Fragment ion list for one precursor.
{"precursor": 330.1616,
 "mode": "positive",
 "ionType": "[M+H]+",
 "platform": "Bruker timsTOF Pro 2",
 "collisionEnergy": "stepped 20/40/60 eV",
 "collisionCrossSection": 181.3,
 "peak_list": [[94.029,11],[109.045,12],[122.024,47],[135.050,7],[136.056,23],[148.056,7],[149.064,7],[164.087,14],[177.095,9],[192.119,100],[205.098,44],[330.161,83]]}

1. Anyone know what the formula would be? C18H20FN3O2
2. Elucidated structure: Cc1cc(F)ccc1N1CCCC(NC(=O)c2ccc(O)nc2)C1
3. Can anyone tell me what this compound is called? N-[1-(4-fluoro-2-methylphenyl)piperidin-3-yl]-6-hydroxypyridine-3-carboxamide
